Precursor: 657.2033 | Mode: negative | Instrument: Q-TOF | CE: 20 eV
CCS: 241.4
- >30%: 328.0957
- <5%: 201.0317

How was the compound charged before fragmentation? [2M-H]-. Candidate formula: C13H19N3O5S. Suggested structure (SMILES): C1(n2cc(S(=O)(=O)NC(CC(=C)C)C(=O)O)cn2)CCOC1. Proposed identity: 4-methyl-2-[1-(oxolan-3-yl)-1H-pyrazole-4-sulfonamido]pent-4-enoic acid.
